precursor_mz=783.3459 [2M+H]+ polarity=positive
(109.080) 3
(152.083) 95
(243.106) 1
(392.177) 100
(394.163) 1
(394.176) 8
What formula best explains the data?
C18H25N5O3S
Can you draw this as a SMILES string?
CCn1ccnc1CNC(=O)N1CCc2c(cccc2S(=O)(=O)N(C)C)C1
Name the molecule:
5-(dimethylsulfamoyl)-N-[(1-ethyl-1H-imidazol-2-yl)methyl]-1,2,3,4-tetrahydroisoquinoline-2-carboxamide
Instrument:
Bruker timsTOF Pro 2
Energy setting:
40 eV
Collision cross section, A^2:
255.1
